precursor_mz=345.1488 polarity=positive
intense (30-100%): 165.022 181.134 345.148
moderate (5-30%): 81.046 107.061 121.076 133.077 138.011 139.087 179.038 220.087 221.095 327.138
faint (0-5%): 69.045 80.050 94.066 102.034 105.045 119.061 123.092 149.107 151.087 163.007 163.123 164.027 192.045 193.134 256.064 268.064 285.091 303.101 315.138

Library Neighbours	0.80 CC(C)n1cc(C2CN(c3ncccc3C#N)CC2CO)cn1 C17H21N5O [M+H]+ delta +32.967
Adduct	[M+H]+
Neutral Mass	344.1404
Formula	C18H21ClN4O
Smiles	c1(C#N)cccc(Cl)c1N1CC(CO)C(c2cnn(C(C)C)c2)C1
Instrument	Bruker timsTOF Pro 2
Collision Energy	20/40/60 eV combined
